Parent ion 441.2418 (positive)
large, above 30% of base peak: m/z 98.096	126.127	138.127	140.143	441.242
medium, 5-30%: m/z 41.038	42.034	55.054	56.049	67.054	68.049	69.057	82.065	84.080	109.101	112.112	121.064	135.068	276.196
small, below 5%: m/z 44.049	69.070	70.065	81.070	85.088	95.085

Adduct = [M+H]+
Formula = C22H36N2O5S
Diagnostic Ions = 84.080 = tetrahydropyridinium (piperidine type)
Class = Amino acids, peptides, and analogues
Smiles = CCCCS(=O)(=O)NC(Cc1ccc(OCCCCC2CCNCC2)cc1)C(=O)O
Name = tirofiban
Instrument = Orbitrap ID-X, MSn scans merged into one pseudo-MS2
Collision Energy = stepped or merged NCE 20/40/60
